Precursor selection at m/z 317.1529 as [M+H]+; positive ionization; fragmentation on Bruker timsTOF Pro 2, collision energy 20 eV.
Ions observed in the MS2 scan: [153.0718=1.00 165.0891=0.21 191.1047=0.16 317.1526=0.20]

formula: C15H17FN6O
groups: methoxy, benzene ring, pyrazole, pyrimidine, aryl fluoride
name: N6-[1-(2-fluoro-6-methoxyphenyl)ethyl]-1-methyl-1H-pyrazolo[3,4-d]pyrimidine-4,6-diamine
smiles: COc1cccc(F)c1C(C)Nc1nc(N)c2cnn(C)c2n1
